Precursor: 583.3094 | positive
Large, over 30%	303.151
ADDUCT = [2M+Na]+
FORMULA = C15H24N2OS
INSTRUMENT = Bruker timsTOF Pro 2
COLLISION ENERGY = 20/40/60 eV combined
CCS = 245.3
